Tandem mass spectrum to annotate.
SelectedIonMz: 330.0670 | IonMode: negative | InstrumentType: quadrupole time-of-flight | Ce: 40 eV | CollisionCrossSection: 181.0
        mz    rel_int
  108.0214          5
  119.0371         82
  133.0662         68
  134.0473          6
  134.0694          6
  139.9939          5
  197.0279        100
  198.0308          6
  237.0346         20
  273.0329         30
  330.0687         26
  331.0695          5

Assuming [M-H]-, subtracting the adduct gives 330.0670 + 1.0073 = 331.0743 Da for the neutral.
Mass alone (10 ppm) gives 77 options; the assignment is C14H13N5O3S, error +1.1 ppm, RDBE 11.
Given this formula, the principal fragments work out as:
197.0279 C9H9O3S-, loss of C5H3N5
134.0473 C5H4N5-, loss of C9H8O3S
133.0662 C9H9O-, loss of C5H3N5O2S
119.0371 C5H3N4-, loss of C9H9NO3S
Here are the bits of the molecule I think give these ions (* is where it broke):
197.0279 *S(=O)(=O)c1ccc(OC2CC2)cc1
134.0473 *Nc1nc2ncccn2n1
133.0662 *c1ccc(OC2CC2)cc1
119.0371 *c1nc2ncccn2n1
Answer: C14H13N5O3S, O=S(=O)(Nc1nc2ncccn2n1)c1ccc(OC2CC2)cc1
